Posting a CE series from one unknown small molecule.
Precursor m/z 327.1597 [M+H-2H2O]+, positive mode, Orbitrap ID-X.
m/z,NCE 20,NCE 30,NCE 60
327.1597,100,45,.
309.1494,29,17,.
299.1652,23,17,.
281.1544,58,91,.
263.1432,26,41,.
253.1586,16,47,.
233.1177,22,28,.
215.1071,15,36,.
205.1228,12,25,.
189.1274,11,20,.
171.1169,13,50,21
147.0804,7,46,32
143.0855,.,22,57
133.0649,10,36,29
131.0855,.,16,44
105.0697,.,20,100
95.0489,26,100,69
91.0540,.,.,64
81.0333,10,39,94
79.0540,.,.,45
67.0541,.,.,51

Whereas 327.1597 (C20H23O4+) is the most intense fragment under gentle conditions, 105.0697 (C8H9+) prevails under harsh ones.
What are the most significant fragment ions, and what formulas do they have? 309.1494 C20H21O3+, 299.1652 C19H23O3+, 281.1544 C19H21O2+, 263.1432 C19H19O+, 253.1586 C18H21O+, 233.1177 C14H17O3+, 215.1071 C14H15O2+, 205.1228 C13H17O2+. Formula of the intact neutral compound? C20H26O6. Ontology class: Prenol lipids / Terpene lactones. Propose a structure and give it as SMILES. CC1CC(O)C2(CO)C(CO)=CCCC2C12CC(c1ccoc1)OC2=O. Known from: Teucrium resupinatum, Teucrium polium, Teucrium botrys, Teucrium salviastrum and others.
